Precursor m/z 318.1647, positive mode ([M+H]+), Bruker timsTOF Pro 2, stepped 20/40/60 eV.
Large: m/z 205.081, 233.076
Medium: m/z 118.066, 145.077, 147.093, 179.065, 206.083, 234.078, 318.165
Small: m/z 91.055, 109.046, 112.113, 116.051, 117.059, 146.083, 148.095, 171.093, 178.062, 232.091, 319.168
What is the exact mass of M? 317.1562. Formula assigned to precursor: C17H24N3OS+. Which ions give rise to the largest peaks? 233.076 C12H13N2OS+, 205.081 C11H13N2S+, 147.093 C9H11N2+. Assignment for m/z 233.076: C12H13N2OS+. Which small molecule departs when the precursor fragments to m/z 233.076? C5H11N. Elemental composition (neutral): C17H23N3OS. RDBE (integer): 8. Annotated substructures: amide; nitrile; thioether; pyridine. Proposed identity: 2-[(3-cyano-4,5,6-trimethylpyridin-2-yl)sulfanyl]-N-cyclopentylpropanamide. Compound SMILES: Cc1c(C)c(C)nc(SC(C)C(=O)NC2CCCC2)c1C#N.
